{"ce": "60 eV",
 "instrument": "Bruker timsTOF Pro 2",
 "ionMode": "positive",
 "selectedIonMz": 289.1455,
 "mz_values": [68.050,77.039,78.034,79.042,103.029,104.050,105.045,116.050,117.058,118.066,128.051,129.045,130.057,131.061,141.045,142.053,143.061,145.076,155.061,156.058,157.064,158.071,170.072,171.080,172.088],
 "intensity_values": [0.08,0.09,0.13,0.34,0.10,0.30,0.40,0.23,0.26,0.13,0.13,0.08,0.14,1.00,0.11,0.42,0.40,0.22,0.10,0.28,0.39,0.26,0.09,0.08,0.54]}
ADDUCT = [M+H]+
PRECURSOR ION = C18H17N4+
FORMULA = C18H16N4
SMILES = C#Cc1cccc(NCc2cn(C)nc2-c2cccnc2)c1
